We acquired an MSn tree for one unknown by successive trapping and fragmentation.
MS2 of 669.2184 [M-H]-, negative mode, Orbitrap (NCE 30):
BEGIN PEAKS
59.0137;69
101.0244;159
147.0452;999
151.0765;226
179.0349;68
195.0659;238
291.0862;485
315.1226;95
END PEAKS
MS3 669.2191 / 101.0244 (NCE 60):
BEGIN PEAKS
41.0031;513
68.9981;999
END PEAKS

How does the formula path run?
C34H37O14-, minus C30H32O11 gives C4H5O3-
FORMULA: C34H38O14
CLASS: Terpene glycosides
SMILES: COC(=O)C1=COC(OC2OC(CO)C(O)C(O)C2O)C(=CCOC(=O)C=Cc2ccccc2)C1CC(=O)OCCc1ccc(O)cc1
